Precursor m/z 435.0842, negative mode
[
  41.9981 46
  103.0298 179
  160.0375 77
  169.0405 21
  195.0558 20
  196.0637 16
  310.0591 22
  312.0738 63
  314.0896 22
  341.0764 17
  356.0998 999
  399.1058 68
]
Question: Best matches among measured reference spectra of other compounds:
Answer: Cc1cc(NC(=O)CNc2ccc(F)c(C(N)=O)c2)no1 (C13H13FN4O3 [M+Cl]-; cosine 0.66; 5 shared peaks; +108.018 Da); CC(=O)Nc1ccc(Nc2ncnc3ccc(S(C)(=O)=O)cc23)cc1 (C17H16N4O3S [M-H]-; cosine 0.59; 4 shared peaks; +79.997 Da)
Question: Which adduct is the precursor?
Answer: [M+Cl]-
Question: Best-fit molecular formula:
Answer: C20H15F3N4O2
Question: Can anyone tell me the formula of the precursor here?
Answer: C20H15ClF3N4O2-
Question: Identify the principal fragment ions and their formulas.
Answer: 356.0998 C19H13F3N3O-, 160.0375 C7H5F3N-, 103.0298 C6H3N2-
Question: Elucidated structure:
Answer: CC(=O)C1=C(C)N(c2cccc(C(F)(F)F)c2)C(=O)NC1c1ccc(C#N)nc1
Question: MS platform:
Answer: Orbitrap ID-X, MSn scans merged into one pseudo-MS2
Question: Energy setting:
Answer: NCE 15/20/40/60 merged
